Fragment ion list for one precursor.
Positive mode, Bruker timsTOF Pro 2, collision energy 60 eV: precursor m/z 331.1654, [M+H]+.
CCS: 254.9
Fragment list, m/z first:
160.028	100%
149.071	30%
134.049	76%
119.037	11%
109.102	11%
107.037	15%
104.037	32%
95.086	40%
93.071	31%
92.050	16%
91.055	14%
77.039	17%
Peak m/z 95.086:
C7H11+
Suggest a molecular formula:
C18H22N2O4
What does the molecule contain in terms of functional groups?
carboxylic acid, amide, methoxy, nitrile, benzene ring
Deduced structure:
COc1ccc(C#N)cc1NC(=O)CC1(C(=O)O)CCCCCC1
